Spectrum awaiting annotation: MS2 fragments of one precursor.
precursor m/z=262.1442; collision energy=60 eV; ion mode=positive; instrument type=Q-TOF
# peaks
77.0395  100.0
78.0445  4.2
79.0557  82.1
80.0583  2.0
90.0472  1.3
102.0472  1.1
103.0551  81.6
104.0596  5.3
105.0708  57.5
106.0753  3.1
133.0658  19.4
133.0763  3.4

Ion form [M+H]+; neutral M computed as 262.1442 - 1.0073 = 261.1369.
Within 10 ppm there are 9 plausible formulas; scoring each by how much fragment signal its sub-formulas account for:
C15H19NO3 +1.6 ppm, 95%
C8H16FN7O2 +7.6 ppm, 75%
C13H16FN5 -7.9 ppm, 91%
The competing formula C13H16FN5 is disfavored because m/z 133.0658, explained by C15H19NO3 as C9H9O+, is not a subformula ion of it.
Selected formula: C15H19NO3 (error +1.6 ppm, RDBE 7).
Taking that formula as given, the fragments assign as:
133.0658 C9H9O+, loss of C6H11NO2
105.0708 C8H9+, loss of C7H11NO3
103.0551 C8H7+, loss of C7H13NO3
79.0557 C6H7+, loss of C9H13NO3
77.0395 C6H5+, loss of C9H15NO3; phenyl
The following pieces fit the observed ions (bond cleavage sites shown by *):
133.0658 *C(=O)c1ccc(CC)cc1
105.0708 *c1ccc(CC)cc1
103.0551 *c1ccc(CC)cc1
79.0557 *c1ccc(*)cc1
On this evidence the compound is 2-[N-(cyclopropylmethyl)-1-(4-ethylphenyl)formamido]acetic acid (C15H19NO3), SMILES CCc1ccc(C(=O)N(CC(=O)O)CC2CC2)cc1.
